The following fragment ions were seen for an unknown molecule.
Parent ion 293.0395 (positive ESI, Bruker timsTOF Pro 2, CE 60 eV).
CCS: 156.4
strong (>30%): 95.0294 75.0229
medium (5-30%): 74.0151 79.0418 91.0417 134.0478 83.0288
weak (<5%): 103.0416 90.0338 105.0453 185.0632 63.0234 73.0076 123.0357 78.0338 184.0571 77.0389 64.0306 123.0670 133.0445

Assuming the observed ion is [M+H]+, M is 293.0395 - 1.0073 = 292.0322 Da.
formula_candidates=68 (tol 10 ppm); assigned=C13H9FN2O3S; error=+1.5 ppm; rdbe=10
What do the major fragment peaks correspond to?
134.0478 C7H6N2O+, loss of C6H4FO2S
105.0453 C6H5N2+, loss of C7H5FO3S
95.0294 C6H4F+, loss of C7H6N2O3S
91.0417 C6H5N+, loss of C7H5FNO3S
90.0338 C6H4N+, loss of C7H6FNO3S
75.0229 C6H3+, loss of C7H7FN2O3S
74.0151 C6H2+, loss of C7H8FN2O3S
Which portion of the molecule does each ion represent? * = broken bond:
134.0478 *Nc1noc2ccccc12
95.0294 *c1ccccc1F
75.0229 *c1ccccc1*
74.0151 *c1ccccc1*
The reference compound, O=S(=O)(Nc1noc2ccccc12)c1ccccc1F, has the formula C13H9FN2O3S.
